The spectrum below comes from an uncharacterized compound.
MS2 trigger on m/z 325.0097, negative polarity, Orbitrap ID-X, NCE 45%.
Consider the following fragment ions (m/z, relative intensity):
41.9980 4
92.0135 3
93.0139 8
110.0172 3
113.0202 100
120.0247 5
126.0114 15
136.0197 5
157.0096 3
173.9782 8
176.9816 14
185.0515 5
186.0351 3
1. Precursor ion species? [M-H]-
2. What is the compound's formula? C13H8F2N2O4S
3. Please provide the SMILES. O=S(=O)(Nc1cc(-c2ccoc2)no1)c1ccc(F)cc1F
4. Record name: 2,4-DIFLUORO-N-[3-(FURAN-3-YL)-1,2-OXAZOL-5-YL]BENZENE-1-SULFONAMIDE
